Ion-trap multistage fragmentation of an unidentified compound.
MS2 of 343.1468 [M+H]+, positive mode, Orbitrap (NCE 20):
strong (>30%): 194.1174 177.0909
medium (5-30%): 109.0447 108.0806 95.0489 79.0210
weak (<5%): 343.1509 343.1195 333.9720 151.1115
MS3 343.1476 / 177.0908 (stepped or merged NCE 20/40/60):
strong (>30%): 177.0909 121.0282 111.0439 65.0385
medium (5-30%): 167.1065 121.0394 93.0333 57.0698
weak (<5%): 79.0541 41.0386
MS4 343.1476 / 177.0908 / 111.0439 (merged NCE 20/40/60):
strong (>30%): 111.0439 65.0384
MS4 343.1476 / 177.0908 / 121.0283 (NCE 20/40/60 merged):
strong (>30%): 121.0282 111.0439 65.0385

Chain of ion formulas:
C19H23N2O2S+, minus C8H10N2S gives C11H13O2+, minus C4H8 gives C7H5O2+
Which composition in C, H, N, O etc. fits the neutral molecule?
C19H22N2O2S
What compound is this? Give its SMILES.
c1cc(C)ccc1NC(=S)NC(=O)c1cccc(OCCCC)c1
